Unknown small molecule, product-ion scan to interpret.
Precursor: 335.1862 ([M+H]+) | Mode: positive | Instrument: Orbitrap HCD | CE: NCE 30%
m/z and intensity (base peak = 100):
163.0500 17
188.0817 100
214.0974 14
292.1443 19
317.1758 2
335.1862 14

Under [M+H]+, neutral M equals 335.1862 - 1.0073 = 334.1789 Da.
15 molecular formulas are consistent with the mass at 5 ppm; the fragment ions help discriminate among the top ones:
C10H20F2N10O -0.1 ppm, 23%
C20H22N4O -1.3 ppm, 89%
C12H24ClFN8 -2.2 ppm, 88%
C17H23FN4O2 -4.7 ppm, 86%
Rather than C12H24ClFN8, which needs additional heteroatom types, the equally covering C20H22N4O is selected (-1.3 ppm, RDBE 12).
Breaking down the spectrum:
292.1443 C18H18N3O+, loss of C2H5N
214.0974 C12H12N3O+, loss of C8H11N
188.0817 C10H10N3O+, loss of C10H13N
Observed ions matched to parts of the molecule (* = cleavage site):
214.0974 *CCN(CC*)C(=O)c1cn2ccccc2n1
Answer: 1-(2,5-DIMETHYLPHENYL)-4-{IMIDAZO[1,2-A]PYRIDINE-2-CARBONYL}PIPERAZINE; C20H22N4O; Cc1ccc(C)c(N2CCN(C(=O)c3cn4ccccc4n3)CC2)c1
